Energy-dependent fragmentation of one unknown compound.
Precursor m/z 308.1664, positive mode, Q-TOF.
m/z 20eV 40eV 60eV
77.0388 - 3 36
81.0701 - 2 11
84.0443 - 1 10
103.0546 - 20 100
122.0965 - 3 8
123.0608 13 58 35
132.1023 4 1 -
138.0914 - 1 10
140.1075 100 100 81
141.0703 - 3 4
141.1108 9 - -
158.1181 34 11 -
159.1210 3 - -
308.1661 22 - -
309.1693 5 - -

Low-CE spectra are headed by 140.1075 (C8H14NO+); high-CE spectra are headed by 103.0546 (C8H7+).
{"adduct": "[M+H]+", "fragments": "158.1181 C8H16NO2+, 140.1075 C8H14NO+, 123.0608 C8H8F+, 103.0546 C8H7+, 81.0701 C6H9+, 77.0388 C6H5+", "formula": "C17H22FNO3", "smiles": "CC(C(=O)N1CCCCC1CCC(=O)O)c1cccc(F)c1"}
